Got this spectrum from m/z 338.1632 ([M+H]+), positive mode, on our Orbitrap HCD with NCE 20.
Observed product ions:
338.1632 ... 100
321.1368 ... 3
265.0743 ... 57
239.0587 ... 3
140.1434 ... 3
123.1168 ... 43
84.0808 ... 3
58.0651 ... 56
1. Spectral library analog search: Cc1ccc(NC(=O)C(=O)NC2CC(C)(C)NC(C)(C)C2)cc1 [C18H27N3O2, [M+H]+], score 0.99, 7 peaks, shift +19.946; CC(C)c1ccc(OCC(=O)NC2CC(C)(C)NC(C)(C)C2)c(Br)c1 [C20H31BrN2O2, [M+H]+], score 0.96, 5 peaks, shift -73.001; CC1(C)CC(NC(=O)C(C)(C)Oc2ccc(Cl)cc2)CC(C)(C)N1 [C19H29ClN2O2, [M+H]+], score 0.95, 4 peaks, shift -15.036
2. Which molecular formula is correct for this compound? C17H24ClN3O2
3. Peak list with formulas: 321.1368 C17H22ClN2O2+, 265.0743 C13H14ClN2O2+, 123.1168 C9H15+, 58.0651 C3H8N+
4. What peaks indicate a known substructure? 84.0808 = tetrahydropyridinium (piperidine type)
5. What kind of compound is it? Carboxylic acids and derivatives / Amino acids, peptides, and analogues
6. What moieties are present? amide; secondary amine; benzene ring; piperidine; aryl chloride
7. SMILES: CC1(C)CC(NC(=O)C(=O)Nc2ccc(Cl)cc2)CC(C)(C)N1
